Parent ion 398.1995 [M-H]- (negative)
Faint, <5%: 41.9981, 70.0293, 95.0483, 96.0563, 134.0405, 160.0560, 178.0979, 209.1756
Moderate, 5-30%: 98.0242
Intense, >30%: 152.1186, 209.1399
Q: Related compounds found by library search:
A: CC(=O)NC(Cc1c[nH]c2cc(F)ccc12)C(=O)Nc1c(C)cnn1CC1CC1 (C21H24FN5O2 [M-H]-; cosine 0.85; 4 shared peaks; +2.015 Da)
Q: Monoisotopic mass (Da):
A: 399.2071
Q: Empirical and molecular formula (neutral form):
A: C21H26FN5O2
Q: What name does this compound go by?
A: N-[3-(2,2-dimethylpropyl)-1H-pyrazol-5-yl]-2-acetamido-3-(6-fluoro-1H-indol-3-yl)propanamide
Q: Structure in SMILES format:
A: CC(=O)NC(Cc1c[nH]c2cc(F)ccc12)C(=O)Nc1cc(CC(C)(C)C)[nH]n1
Q: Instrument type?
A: Orbitrap ID-X
Q: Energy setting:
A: 60% (normalized)
